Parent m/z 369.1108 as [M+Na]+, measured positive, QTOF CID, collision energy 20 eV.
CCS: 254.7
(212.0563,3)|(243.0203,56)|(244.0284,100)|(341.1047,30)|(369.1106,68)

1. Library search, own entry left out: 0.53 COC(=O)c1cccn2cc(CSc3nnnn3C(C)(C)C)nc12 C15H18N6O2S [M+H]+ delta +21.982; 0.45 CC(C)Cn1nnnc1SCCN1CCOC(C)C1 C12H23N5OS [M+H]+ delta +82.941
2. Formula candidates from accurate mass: C15H18N6O2S (+1.1 ppm), C12H24F2N2O3S2 (+5.6 ppm), C12H22N6O2S2 (-8.6 ppm); 87 CHNOPSFCl formulas within 10 ppm
3. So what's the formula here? C15H18N6O2S
4. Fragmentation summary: 244.0284 C10H6N5OS+; 243.0203 C10H8N2NaO2S+
5. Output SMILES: COC(=O)c1cccn2cc(CSc3nnnn3CC(C)C)nc12
